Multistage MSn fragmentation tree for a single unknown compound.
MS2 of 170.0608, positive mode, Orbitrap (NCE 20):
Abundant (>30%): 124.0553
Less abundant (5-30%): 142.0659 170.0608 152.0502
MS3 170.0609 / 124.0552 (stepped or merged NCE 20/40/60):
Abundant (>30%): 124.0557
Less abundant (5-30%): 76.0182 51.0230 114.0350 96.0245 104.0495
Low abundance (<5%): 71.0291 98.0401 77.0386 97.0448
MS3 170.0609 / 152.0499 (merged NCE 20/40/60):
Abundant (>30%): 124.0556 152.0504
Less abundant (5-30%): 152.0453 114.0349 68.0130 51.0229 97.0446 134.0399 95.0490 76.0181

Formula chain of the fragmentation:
C8H9FNO2+, minus CH2O2 gives C7H7FN+
C8H9FNO2+, minus H2O gives C8H7FNO+
- What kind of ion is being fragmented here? [M+H]+
- What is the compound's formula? C8H8FNO2
- Elucidated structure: CC(C(=O)O)c1ncccc1F
